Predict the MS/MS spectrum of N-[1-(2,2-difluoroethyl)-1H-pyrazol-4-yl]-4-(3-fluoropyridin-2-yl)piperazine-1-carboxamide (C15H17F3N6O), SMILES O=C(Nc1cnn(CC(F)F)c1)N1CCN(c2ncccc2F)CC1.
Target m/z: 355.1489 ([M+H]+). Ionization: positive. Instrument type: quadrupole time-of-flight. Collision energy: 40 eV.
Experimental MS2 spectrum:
mz,intensity
113.0516,2
139.0674,100
165.0831,13
166.0784,22
174.0481,4
182.1092,16
208.0886,18
